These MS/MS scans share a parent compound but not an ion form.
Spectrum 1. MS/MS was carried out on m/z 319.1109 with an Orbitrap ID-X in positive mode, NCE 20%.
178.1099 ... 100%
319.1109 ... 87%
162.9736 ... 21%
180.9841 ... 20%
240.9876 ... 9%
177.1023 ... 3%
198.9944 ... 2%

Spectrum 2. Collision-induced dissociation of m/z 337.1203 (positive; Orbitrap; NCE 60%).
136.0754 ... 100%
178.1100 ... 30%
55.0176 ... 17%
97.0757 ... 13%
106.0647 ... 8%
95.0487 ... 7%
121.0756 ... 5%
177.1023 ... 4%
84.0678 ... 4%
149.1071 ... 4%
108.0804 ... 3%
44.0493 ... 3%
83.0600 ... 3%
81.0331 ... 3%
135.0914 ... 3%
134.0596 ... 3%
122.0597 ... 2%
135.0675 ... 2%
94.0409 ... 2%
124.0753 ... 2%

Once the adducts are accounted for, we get 336.1142 from 319.1109 as [M+H-H2O]+, 336.1130 from 337.1203 as [M+H]+.
Q: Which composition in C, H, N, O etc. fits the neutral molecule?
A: C16H20N2O4S
Q: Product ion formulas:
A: from the [M+H]+ precursor, 178.1100 C10H14N2O+; 136.0754 C8H10NO+; 106.0647 C7H8N+; 97.0757 C5H9N2+; 55.0176 C3H3O+
Q: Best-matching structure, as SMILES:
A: O=S(=O)(c1ccccc1)N1CCN(CC(O)c2ccco2)CC1
